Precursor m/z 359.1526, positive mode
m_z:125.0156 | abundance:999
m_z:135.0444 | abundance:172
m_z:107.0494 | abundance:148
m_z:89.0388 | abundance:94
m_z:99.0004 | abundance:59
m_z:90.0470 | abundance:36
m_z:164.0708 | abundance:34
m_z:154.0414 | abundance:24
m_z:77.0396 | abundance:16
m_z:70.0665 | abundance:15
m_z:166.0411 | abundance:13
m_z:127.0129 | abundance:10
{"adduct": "[M+H]+", "neutral_mass": "358.1448", "candidate_formulas": "C20H23ClN2O2 (+1.4 ppm), C11H19FN10OS (+1.4 ppm), C14H27FO7S (-2.3 ppm), C13H25F2N2O5P (-4.4 ppm), C12H24ClFN4O5 (+9.5 ppm); 78 CHNOPSFCl formulas within 10 ppm", "formula": "C20H23ClN2O2", "fragments": "135.0444 C8H7O2+, 125.0156 C7H6Cl+, 107.0494 C7H7O+", "groups": "carboxylic acid, tertiary amine, benzene ring, aryl chloride", "name": "4-({4-[(4-chlorophenyl)methyl]-1,4-diazepan-1-yl}methyl)benzoic acid", "smiles": "O=C(O)c1ccc(CN2CCCN(Cc3ccc(Cl)cc3)CC2)cc1", "instrument": "Bruker timsTOF Pro 2", "collision_energy": "60 eV", "ccs": "183.3"}
